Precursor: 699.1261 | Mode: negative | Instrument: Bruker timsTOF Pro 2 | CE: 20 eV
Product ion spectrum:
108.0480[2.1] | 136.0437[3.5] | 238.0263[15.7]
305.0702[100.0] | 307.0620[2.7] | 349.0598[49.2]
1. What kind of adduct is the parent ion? [2M-H]-
2. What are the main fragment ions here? 349.0598 C16H14ClN2O5-; 305.0702 C15H14ClN2O3-
3. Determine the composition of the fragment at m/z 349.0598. C16H14ClN2O5-
4. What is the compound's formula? C16H15ClN2O5
5. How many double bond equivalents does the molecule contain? 10
6. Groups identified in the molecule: carboxylic acid, amide, methoxy, benzene ring, aryl chloride
7. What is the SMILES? N(C(=O)c1cc(C2CC2)no1)C(C(=O)O)c1ccc(OC)c(Cl)c1
8. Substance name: 2-(3-chloro-4-methoxyphenyl)-2-[(3-cyclopropyl-1,2-oxazol-5-yl)formamido]acetic acid
